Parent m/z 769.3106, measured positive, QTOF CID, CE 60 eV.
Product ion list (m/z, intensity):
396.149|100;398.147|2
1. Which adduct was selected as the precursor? [2M+Na]+
2. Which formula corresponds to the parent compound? C20H21F2N3O2
3. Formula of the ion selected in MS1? C40H42F4N6NaO4+
